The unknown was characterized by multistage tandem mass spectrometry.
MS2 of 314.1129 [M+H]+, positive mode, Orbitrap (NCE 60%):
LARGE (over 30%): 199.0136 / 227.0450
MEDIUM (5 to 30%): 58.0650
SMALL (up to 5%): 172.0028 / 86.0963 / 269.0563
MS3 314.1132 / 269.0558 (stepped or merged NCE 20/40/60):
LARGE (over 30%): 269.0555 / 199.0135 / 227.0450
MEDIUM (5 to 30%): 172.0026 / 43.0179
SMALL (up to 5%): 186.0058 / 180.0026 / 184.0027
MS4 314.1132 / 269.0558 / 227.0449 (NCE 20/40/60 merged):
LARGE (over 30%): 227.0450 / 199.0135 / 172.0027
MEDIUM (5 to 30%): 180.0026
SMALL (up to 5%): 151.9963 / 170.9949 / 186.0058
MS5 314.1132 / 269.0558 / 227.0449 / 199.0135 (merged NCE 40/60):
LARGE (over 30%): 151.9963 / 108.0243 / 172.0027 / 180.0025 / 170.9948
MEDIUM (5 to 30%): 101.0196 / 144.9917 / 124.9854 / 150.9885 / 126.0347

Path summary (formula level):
C14H18F2N3OS+, minus C2H7N gives C12H11F2N2OS+, minus C2H2O gives C10H9F2N2S+, minus C2H4 gives C8H5F2N2S+
Give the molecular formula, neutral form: C14H17F2N3OS
Please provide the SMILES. CC(=O)N(CCCN(C)C)c1nc2c(F)cc(F)cc2s1
